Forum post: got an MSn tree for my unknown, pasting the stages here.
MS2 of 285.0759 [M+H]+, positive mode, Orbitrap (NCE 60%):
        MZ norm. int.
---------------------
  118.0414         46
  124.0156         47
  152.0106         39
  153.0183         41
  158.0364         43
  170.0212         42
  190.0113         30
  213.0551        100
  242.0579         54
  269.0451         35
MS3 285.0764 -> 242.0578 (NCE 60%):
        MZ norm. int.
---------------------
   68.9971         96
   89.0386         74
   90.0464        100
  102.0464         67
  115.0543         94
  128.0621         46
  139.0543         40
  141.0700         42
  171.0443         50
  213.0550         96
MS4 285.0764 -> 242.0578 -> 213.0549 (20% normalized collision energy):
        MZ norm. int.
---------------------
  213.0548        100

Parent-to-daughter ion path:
C16H13O5+ -(C2H3O)-> C14H10O4+ -(CHO)-> C13H9O3+
{"formula": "C16H12O5", "class": "O-methylated isoflavonoids", "np_class": "Shikimates and Phenylpropanoids; Isoflavonoids; Isoflavones", "smiles": "c1cc(OC)ccc1-c1coc2cc(O)cc(O)c2c1=O", "name": "biochanin A", "reported_from": "Trifolium pratense, Trifolium repens and 73 more"}
